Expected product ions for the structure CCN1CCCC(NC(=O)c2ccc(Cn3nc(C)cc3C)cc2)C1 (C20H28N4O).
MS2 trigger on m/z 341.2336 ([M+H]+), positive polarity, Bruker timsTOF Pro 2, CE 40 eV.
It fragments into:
341.2346 2 C20H29N4O+
296.1757 6 C18H22N3O+
213.1027 17 C13H13N2O+
188.1078 2 C12H14NO+
185.1082 25 C12H13N2+
112.1131 100 C7H14N+
111.1051 7 C7H13N+
110.0972 4 C7H12N+
107.0614 12 C6H7N2+
105.0340 6 C7H5O+
96.0813 5 C6H10N+
84.0812 21 C5H10N+
CCS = 196.4
